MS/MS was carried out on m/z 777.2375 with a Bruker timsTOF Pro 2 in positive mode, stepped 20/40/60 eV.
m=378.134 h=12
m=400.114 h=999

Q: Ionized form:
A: [2M+Na]+
Q: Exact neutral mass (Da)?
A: 377.1239
Q: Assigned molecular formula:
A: C20H18F3NO3
